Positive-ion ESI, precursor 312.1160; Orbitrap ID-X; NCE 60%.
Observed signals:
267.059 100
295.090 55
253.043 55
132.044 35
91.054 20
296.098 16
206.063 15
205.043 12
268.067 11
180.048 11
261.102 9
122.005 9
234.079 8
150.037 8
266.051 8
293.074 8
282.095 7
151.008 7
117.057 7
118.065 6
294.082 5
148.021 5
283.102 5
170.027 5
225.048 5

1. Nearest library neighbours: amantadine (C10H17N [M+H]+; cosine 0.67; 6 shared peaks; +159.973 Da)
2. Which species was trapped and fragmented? [M+H]+
3. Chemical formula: C17H17N3OS
4. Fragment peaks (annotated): 296.098 C17H16N2OS+; 295.090 C17H15N2OS+; 267.059 C15H11N2OS+; 253.043 C14H9N2OS+; 91.054 C7H7+
5. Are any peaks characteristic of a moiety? 91.054 = benzyl/tropylium
6. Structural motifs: benzene ring; thiophene; pyrimidine
7. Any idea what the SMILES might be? Nn1c(Cc2ccccc2)nc2sc3c(c2c1=O)CCCC3
